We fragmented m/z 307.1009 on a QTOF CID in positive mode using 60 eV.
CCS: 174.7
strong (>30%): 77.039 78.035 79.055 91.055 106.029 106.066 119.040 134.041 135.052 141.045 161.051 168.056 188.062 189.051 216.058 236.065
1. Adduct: [M+H]+
2. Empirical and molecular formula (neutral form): C14H12F2N4O2
3. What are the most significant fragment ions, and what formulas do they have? 236.065 C11H8F2N3O+; 168.056 C10H6N3+; 106.029 C6H4NO+
4. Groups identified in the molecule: lactam; aniline nitrogen; benzene ring; pyrimidine
5. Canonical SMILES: CC1Oc2ccc(Nc3cc(C(F)F)ncn3)cc2NC1=O
